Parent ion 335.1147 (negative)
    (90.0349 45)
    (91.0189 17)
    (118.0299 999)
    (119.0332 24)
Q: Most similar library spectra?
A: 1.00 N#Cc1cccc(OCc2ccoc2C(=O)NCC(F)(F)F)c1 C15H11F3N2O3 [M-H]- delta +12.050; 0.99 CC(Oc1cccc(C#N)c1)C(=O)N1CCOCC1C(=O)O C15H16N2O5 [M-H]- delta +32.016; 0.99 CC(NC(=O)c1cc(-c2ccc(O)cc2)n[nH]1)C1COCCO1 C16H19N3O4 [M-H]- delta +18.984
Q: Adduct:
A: [M-H]-
Q: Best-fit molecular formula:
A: C18H16N4O3
Q: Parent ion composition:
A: C18H15N4O3-
Q: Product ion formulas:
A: 118.0299 C7H4NO-, 90.0349 C6H4N-
Q: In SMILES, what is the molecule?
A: CCn1cc(NC(=O)c2occc2COc2cccc(C#N)c2)cn1
Q: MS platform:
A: Bruker timsTOF Pro 2
Q: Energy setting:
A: 60 eV
Q: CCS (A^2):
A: 194.6
